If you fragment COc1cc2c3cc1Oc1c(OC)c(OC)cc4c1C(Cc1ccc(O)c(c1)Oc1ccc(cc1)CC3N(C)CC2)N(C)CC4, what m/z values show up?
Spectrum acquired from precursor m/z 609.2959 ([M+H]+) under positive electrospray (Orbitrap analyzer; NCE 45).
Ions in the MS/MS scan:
#MZ  int  Annotation
381.1801  50
280.1099  19
227.1058  30
225.0908  35
222.1111  26
220.0956  16
213.0910  37
206.1172  20
206.0809  30
204.1020  23
199.0751  34
192.1017  41
191.0930  15
190.0860  22
176.1067  90
175.0993  18
174.0910  100
159.0802  18
145.0647  15
58.0649  44  C3H8N+
